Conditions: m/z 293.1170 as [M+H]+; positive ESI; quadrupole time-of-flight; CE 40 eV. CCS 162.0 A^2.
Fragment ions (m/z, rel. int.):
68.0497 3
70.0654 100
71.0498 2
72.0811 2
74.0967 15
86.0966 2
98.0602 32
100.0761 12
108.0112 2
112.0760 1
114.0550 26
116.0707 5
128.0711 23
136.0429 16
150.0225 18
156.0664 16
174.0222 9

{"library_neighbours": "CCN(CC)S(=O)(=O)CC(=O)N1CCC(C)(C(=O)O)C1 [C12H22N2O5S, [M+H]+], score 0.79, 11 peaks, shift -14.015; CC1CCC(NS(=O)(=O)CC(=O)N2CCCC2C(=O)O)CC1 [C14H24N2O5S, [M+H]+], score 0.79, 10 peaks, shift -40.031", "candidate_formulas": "C11H17F5O3 (-0.2 ppm), C11H20N2O5S (+1.5 ppm), C13H18F2O5 (-8.6 ppm); 40 CHNOPSFCl formulas within 10 ppm", "formula": "C11H20N2O5S", "fragments": "114.0550 C5H8NO2+, 98.0602 C5H8NO+, 70.0654 C4H8N+", "smiles": "CCN(CC)S(=O)(=O)CC(=O)N1CCCC1C(=O)O"}
